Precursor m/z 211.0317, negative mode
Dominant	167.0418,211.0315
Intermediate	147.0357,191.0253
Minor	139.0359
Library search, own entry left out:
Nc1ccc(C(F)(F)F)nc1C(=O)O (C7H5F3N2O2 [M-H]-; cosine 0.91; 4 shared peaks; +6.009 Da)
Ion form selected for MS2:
[M-H]-
Best-fit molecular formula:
C9H6F2N2O2
Propose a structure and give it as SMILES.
O=C(O)c1ccc2nc(C(F)F)[nH]c2c1
Which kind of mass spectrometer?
Orbitrap ID-X
Energy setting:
NCE 20
